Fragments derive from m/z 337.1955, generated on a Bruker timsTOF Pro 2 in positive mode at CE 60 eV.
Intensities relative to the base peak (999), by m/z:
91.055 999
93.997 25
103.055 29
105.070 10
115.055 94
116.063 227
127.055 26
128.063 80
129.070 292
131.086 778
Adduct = [M+H]+
Fragments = 131.086 C10H11+; 129.070 C10H9+; 116.063 C9H8+; 115.055 C9H7+; 91.055 C7H7+
Diagnostic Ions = 91.055 = benzyl/tropylium
Formula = C18H28N2O2S
Groups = sulfonamide; benzene ring
Smiles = CN(C1CCCCC1)S(=O)(=O)N(C)C1CCc2ccccc2C1
